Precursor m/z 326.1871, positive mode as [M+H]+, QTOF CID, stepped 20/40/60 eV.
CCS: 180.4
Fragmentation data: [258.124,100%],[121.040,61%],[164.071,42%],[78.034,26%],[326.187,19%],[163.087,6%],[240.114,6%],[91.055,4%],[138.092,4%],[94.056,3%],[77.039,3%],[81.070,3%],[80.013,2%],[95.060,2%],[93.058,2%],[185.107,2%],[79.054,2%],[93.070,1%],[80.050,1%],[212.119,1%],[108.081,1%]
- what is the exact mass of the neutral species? 325.1790
- Can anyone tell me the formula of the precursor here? C19H24N3O2+
- Top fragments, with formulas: 258.124 C14H16N3O2+, 164.071 C9H10NO2+, 163.087 C9H11N2O+, 121.040 C6H5N2O+, 78.034 C5H4N+
- Looking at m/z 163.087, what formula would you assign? C9H11N2O+
- Fragment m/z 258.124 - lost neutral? C5H8
- Provide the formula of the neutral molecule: C19H23N3O2
- DBE: 10
- What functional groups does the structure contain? amide, pyridine
- SMILES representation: O=C(c1noc2c1CCCCC2)N(c1ccccn1)C1CCCC1
- Name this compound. N-cyclopentyl-N-(pyridin-2-yl)-4H,5H,6H,7H,8H-cyclohepta[d][1,2]oxazole-3-carboxamide
